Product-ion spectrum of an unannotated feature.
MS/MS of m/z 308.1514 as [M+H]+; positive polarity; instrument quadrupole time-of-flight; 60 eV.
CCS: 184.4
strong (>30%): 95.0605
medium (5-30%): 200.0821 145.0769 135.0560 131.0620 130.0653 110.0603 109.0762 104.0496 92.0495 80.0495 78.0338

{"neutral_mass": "307.1433", "formula": "C17H17N5O", "rdbe": "12", "smiles": "Cc1ccc(NC(=O)c2ccc(-n3nc(C)cc3C)nc2)cn1"}
